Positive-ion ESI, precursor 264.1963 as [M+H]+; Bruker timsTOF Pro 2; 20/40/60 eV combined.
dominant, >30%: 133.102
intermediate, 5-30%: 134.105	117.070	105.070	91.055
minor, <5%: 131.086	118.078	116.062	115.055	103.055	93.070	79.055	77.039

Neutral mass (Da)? 263.1885
Can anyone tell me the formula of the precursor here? C16H26NO2+
Propose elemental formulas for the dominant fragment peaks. 133.102 C10H13+; 105.070 C8H9+; 91.055 C7H7+
Give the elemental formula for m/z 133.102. C10H13+
Which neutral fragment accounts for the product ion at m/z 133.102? C6H13NO2
Is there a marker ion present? 91.055 = benzyl/tropylium; 77.039 = phenyl
Provide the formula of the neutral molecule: C16H25NO2
What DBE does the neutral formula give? 5
Which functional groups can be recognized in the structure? alcohol, secondary amine, benzene ring
Give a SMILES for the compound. Cc1cc(C)c(CNCC2(O)CCOCC2)c(C)c1
